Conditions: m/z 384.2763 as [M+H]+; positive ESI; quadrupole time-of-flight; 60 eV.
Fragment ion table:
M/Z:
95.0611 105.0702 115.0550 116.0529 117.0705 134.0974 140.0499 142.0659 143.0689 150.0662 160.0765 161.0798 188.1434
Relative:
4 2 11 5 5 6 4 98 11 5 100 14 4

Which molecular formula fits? C22H33N5O
Write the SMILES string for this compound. CN(C)C(CNC(=O)N1CCc2ccc(C(C)(C)C)cc2C1)c1cnn(C)c1
